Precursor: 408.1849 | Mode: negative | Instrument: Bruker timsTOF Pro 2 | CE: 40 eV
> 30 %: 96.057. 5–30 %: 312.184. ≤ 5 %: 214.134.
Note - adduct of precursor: [M+HCOO]-. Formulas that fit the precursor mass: C18H23F2N5O (-1.0 ppm), C16H31ClN3O2P (+6.8 ppm), C18H26FN5S (-7.2 ppm), C12H25F4N5O3 (-7.3 ppm); 42 CHNOPSFCl formulas within 10 ppm. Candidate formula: C18H23F2N5O. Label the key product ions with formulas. 96.057 C4H6N3-. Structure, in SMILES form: O=C(NCc1nccn1C(F)F)NC1CCCN(Cc2ccccc2)C1.
